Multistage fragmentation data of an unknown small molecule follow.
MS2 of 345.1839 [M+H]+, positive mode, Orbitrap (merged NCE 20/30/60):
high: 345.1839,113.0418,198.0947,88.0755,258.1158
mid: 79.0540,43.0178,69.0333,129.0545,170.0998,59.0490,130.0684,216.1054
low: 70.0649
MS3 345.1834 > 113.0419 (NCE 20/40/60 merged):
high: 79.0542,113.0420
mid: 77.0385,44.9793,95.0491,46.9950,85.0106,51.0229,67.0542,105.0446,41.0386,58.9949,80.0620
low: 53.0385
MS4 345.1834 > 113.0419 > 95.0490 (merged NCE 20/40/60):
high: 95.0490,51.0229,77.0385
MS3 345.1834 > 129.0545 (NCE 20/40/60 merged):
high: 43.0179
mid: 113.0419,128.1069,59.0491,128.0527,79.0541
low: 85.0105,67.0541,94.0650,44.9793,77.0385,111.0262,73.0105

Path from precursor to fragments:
C16H29N2O4S+ -(C10H20N2O4)-> C6H9S+
C16H29N2O4S+ -(C10H20N2OS)-> C6H9O3+
What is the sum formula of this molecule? C16H28N2O4S
Candidate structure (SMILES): CC(=O)OC(C)(C)C(=O)NCC1(N2CCOCC2)CCSCC1
